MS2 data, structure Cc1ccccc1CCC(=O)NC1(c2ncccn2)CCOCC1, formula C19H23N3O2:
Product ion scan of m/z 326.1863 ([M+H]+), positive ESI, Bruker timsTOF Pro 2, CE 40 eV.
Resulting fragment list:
**strong, above 30% of base peak** 133.0763
**medium, 5-30%** 105.0702 118.0528 119.0858 135.0919 163.0868
**weak, below 5%** 121.0763 145.0759
